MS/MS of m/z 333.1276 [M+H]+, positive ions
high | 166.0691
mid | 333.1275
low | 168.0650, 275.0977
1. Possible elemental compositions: C14H21FN2O4S (-0.9 ppm), C17H20N2O3S (+2.6 ppm), C14H24ClF3OS (+4.4 ppm); 75 CHNOPSFCl formulas within 10 ppm
2. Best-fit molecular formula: C17H20N2O3S
3. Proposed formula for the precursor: C17H21N2O3S+
4. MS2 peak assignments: 168.0650 C8H10NO3+; 166.0691 C9H12NS+
5. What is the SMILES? NC(=O)COc1ccc(OCc2csc(C3CCCC3)n2)cc1
6. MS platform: Bruker timsTOF Pro 2
7. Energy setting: 20 eV
8. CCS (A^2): 172.8
